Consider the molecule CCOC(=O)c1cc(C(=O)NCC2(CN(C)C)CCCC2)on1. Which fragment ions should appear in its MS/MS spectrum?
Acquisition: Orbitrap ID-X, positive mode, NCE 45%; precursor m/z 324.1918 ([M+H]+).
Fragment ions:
95.0855 100
67.0542 19
46.0652 16
168.0294 12
58.0652 11
68.0131 11
185.0559 8
157.0245 7
113.0346 4
93.0699 4
197.0559 4
96.0444 4
140.1435 3
55.0543 3
